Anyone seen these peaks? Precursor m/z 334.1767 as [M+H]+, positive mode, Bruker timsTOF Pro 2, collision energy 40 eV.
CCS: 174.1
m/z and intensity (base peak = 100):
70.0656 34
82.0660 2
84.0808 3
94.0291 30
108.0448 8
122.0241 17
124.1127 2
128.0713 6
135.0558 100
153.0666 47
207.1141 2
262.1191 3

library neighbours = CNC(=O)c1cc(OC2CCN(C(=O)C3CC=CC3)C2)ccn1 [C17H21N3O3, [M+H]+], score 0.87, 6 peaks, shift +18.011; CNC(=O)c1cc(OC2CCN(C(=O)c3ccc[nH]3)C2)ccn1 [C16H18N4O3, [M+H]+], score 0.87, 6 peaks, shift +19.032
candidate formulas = C17H23N3O4 (+1.7 ppm), C18H24FN3S (+5.8 ppm), C17H23F4NO (-6.5 ppm); 32 CHNOPSFCl formulas within 10 ppm
formula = C17H23N3O4
fragments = 153.0666 C7H9N2O2+; 135.0558 C7H7N2O+; 128.0713 C6H10NO2+; 122.0241 C6H4NO2+; 108.0448 C6H6NO+; 94.0291 C5H4NO+; 84.0808 C5H10N+; 70.0656 C4H8N+
rdbe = 8
smiles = C1CN(C(=O)COCC2CC2)CC1Oc1ccnc(C(=O)NC)c1
